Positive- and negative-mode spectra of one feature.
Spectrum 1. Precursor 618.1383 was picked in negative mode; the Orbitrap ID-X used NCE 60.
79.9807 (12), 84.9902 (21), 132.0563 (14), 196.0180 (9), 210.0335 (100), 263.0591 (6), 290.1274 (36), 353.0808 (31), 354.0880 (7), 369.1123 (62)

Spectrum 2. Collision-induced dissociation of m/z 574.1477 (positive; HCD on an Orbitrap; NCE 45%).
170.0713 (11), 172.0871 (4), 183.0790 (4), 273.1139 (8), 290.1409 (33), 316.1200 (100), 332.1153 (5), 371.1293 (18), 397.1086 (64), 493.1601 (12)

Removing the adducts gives 573.1401 from 618.1383 as [M+HCOO]-; 573.1404 from 574.1477 as [M+H]+.
1. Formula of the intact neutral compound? C25H22F3N7O4S
2. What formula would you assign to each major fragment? from the [M+H]+ precursor, 493.1601 C25H20F3N6O2+, 172.0871 C10H10N3+, 170.0713 C10H8N3+
3. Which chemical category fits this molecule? Organonitrogen compounds / Amines
4. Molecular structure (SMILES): CN(c1ccc(NC(=O)Nc2ccc(OC(F)(F)F)cc2)cc1)c1ccnc(Nc2cccc(S(N)(=O)=O)c2)n1
